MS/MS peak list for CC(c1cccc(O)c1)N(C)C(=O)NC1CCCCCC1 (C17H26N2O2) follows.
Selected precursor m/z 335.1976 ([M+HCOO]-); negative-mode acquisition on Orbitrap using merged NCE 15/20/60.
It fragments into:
```
44.9978,31
93.0340,5
119.0496,11
120.0575,4
150.0918,52
289.1921,100
```
